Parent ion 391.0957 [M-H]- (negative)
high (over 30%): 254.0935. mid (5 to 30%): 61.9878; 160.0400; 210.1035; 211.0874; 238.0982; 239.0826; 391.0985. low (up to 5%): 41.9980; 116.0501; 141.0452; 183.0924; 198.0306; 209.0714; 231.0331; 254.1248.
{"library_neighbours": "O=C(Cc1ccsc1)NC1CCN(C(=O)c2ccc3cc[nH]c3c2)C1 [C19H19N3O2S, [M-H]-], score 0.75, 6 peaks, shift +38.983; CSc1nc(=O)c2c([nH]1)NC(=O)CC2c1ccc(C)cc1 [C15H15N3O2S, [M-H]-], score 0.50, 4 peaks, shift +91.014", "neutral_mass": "392.1040", "formula": "C21H17ClN4O2", "fragments": "211.0874 C13H11N2O-, 198.0306 C10H4N3O2-, 141.0452 C9H5N2-, 116.0501 C8H6N-", "smiles": "c1cc(C(=O)N2CCCC2c2nc(-c3cccc(Cl)c3)no2)c2cc[nH]c2c1", "name": "4-{2-[3-(3-CHLOROPHENYL)-1,2,4-OXADIAZOL-5-YL]PYRROLIDINE-1-CARBONYL}-1H-INDOLE", "instrument": "Orbitrap ID-X", "collision_energy": "NCE 30"}
